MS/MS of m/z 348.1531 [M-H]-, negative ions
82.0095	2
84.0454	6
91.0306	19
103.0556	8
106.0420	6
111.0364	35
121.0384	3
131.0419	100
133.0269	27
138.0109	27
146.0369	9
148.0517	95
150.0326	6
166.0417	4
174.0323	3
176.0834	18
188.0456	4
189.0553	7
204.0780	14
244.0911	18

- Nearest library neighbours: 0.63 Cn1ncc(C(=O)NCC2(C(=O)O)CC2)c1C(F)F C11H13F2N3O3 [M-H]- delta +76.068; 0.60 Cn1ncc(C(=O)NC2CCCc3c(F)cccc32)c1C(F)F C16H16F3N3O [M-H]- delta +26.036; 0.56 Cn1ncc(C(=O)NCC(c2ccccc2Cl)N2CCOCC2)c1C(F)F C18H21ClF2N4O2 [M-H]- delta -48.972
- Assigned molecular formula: C18H21F2N3O2
- What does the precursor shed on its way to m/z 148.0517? C11H14F2O
- SMILES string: n1(C)ncc(C(=O)NCC2(CC)OCCc3ccccc32)c1C(F)F
- Instrument: Bruker timsTOF Pro 2
- CE: 40 eV
- Collision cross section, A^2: 181.9
